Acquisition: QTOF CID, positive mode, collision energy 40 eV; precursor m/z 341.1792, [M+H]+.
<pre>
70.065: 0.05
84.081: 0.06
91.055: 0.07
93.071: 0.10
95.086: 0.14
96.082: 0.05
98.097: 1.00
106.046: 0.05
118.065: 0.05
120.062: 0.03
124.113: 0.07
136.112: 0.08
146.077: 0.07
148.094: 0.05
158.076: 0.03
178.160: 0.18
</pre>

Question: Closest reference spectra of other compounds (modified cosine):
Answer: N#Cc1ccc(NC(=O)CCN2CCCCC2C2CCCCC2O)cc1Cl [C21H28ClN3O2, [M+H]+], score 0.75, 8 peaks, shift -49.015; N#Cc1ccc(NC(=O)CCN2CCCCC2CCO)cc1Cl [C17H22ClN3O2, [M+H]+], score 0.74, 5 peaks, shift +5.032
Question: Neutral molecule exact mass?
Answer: 340.1711
Question: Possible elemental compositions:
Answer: C11H20N10O3 (-0.2 ppm), C16H22F2N4O2 (+2.5 ppm), C17H31Cl2FO (-4.9 ppm), C15H32O4S2 (-6.7 ppm); 41 CHNOPSFCl formulas within 10 ppm
Question: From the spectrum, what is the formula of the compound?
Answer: C16H22F2N4O2
Question: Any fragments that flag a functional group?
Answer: 84.081 = tetrahydropyridinium (piperidine type)
Question: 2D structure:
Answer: O=C(O)c1nnn(C2CCN(CC3CC=CCC3)CC2)c1C(F)F
